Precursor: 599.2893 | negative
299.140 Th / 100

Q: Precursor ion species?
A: [2M-H]-
Q: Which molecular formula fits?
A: C17H20N2O3
Q: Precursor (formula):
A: C34H39N4O6-
Q: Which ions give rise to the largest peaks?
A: 299.140 C17H19N2O3-
Q: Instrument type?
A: Bruker timsTOF Pro 2
Q: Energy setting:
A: stepped 20/40/60 eV
Q: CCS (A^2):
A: 246.5
